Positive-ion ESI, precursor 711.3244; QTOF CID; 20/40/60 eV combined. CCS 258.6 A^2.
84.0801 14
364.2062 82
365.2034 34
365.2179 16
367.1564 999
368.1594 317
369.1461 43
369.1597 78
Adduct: [2M+Na]+
Formula: C18H24N4OS
Smiles: CCc1cc(C(=O)N2CCCN(c3ccc(C)nn3)CC2)sc1C
Name: 1-(4-ethyl-5-methylthiophene-2-carbonyl)-4-(6-methylpyridazin-3-yl)-1,4-diazepane
